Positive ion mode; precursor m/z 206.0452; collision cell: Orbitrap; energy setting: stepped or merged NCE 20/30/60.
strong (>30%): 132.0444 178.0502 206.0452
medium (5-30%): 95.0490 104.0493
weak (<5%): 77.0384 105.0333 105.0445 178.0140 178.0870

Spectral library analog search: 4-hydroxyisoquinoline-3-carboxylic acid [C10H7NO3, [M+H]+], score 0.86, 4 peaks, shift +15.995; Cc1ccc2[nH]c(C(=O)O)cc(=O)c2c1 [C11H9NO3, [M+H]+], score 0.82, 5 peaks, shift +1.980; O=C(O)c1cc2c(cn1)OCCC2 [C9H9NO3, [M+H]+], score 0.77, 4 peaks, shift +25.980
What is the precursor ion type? [M+H]+
Anyone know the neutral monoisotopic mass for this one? 205.0375
Which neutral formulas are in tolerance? C10H7NO4 (+2.0 ppm), C5H10F3NO2S (-2.5 ppm), C8H9F2NOS (+3.1 ppm), C7H8FNO5 (-3.5 ppm)
Molecular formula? C10H7NO4
Top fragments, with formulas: 178.0502 C9H8NO3+; 132.0444 C8H6NO+
Deduced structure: Oc1cccc2c(=O)cc(C(=O)O)[nH]c12
What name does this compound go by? Xanthurenic acid
